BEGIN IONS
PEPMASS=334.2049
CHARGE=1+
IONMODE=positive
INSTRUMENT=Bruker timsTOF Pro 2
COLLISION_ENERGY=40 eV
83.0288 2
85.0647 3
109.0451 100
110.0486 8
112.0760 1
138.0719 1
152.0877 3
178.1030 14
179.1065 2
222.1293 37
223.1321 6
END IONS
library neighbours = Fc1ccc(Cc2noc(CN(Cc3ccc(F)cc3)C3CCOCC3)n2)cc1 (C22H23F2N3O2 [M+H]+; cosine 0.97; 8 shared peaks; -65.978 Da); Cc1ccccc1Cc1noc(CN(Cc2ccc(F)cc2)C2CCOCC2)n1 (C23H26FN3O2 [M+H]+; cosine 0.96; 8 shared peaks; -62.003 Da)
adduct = [M+H]+
formula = C17H24FN5O
diagnostic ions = 109.0451 = fluorobenzyl
rdbe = 8
groups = tertiary amine; benzene ring; aryl fluoride
smiles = C(c1cccc(F)c1)N(Cc1nnnn1C(C)C)CC1CCCO1
